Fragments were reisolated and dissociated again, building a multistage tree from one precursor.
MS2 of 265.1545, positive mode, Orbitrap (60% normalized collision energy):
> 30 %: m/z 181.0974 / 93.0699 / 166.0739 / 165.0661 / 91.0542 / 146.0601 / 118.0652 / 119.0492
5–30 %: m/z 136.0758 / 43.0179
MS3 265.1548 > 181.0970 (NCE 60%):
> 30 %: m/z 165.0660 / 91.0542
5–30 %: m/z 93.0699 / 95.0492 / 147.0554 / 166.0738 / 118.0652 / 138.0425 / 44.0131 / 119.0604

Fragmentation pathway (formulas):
C14H21N2O3+ -(C5H8O)-> C9H13N2O2+
Which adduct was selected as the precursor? [M+H]+. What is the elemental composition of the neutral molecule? C14H20N2O3. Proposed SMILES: CC(C)c1cc(C(=O)NC2(C)CCOC2)cc(=O)[nH]1.
